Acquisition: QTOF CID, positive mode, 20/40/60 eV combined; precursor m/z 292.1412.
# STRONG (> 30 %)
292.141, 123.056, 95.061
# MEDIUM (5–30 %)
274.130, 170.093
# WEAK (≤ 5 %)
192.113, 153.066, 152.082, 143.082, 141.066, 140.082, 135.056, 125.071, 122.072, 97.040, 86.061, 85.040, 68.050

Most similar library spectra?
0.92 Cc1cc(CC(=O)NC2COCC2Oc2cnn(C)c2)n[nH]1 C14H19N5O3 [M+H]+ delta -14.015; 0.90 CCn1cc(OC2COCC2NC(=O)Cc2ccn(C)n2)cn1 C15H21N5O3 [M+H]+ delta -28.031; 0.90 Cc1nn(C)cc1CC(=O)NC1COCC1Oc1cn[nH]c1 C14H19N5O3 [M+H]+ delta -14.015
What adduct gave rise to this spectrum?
[M+H]+
Neutral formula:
C13H17N5O3
Peak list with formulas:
274.130 C13H16N5O2+; 170.093 C7H12N3O2+; 123.056 C6H7N2O+; 95.061 C5H7N2+
Contained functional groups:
amide, pyrazole
Structure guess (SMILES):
Cn1ccc(CC(=O)NC2COCC2Oc2cn[nH]c2)n1
